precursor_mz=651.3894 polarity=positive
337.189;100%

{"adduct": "[2M+Na]+", "formula": "C19H26N2O2", "instrument": "Bruker timsTOF Pro 2", "collision_energy": "40 eV", "ccs": "248.9"}
